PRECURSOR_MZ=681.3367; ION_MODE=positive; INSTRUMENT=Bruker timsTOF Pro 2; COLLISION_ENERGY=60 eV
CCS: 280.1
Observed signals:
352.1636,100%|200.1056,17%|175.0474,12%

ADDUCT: [2M+Na]+
FRAGMENTS: 352.1636 C18H23N3NaO3+; 200.1056 C11H15NNaO+; 175.0474 C7H8N2NaO2+
FORMULA: C18H23N3O3
RDBE: 9
SMILES: CC1CN(C(=O)Nc2cc(C(C)C)on2)CC(c2ccccc2)O1
NAME: 2-methyl-6-phenyl-N-[5-(propan-2-yl)-1,2-oxazol-3-yl]morpholine-4-carboxamide
